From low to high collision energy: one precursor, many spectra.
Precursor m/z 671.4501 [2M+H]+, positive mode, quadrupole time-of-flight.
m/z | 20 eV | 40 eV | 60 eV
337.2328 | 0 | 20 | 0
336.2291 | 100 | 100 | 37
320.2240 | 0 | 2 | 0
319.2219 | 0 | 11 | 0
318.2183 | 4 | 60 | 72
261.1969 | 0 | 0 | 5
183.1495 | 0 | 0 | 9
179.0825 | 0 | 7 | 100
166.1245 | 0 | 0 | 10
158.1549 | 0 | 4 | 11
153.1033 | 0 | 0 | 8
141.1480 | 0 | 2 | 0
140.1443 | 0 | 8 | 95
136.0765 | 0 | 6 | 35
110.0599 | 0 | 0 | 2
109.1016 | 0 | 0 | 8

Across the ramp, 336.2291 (C18H30N3O3+) is the base peak at the low end and 179.0825 (C9H11N2O2+) at the high end.
- Main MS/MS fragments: 336.2291 C18H30N3O3+; 318.2183 C18H28N3O2+; 179.0825 C9H11N2O2+; 158.1549 C9H20NO+; 140.1443 C9H18N+; 136.0765 C8H10NO+
- Elemental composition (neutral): C18H29N3O3
- Suggested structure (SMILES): COc1cnccc1C(C)NC(=O)N(C)CC1(O)CCCCCC1
